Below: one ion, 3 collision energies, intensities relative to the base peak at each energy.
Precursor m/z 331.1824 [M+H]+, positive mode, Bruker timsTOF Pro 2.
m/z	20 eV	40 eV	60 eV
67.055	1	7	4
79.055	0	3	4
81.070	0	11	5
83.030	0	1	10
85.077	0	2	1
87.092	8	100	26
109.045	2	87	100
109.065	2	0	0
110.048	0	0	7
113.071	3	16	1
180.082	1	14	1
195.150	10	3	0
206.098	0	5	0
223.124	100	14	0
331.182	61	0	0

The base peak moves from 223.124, C12H16FN2O+, at the lowest energy to 109.045, C7H6F+, at the highest.
Peak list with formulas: 223.124 C12H16FN2O+; 180.082 C10H11FNO+; 113.071 C5H9N2O+; 109.045 C7H6F+; 87.092 C4H11N2+; 81.070 C6H9+. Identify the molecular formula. C19H23FN2O2. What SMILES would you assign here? O=C(Cc1ccccc1F)N1CCN(C(=O)CC2C=CCC2)CC1.
